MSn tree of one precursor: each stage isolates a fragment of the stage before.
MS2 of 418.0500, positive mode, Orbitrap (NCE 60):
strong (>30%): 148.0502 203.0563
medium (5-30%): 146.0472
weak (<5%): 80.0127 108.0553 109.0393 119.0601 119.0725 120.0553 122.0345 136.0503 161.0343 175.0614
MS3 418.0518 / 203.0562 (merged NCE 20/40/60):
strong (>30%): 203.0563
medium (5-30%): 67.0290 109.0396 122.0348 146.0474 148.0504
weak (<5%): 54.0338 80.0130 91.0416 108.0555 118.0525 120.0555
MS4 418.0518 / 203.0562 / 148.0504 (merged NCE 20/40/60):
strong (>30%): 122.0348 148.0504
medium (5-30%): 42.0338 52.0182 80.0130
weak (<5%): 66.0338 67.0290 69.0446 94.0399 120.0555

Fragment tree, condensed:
C17H17BrN5O3+, minus C8H10BrNO gives C9H7N4O2+, minus C2HNO gives C7H6N3O+
Question: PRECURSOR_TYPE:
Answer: [M+H]+
Question: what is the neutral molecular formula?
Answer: C17H16BrN5O3
Question: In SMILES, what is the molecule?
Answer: Cc1c(C(=O)NCC(O)c2cccc(Br)c2)cnn1-c1ccc(=O)[nH]n1
